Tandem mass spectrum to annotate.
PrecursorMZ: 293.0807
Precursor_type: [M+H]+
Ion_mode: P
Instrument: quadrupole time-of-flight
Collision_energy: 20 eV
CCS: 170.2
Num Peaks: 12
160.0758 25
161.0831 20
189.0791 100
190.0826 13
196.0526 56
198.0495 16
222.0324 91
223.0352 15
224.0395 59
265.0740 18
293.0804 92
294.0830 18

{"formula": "C13H13ClN4O2", "name": "1-(8-chloro-2-methyl-3,4-dihydro-2H-1,4-benzoxazin-4-yl)-2-(1H-1,2,3-triazol-1-yl)ethan-1-one", "smiles": "CC1CN(C(=O)Cn2ccnn2)c2cccc(Cl)c2O1"}
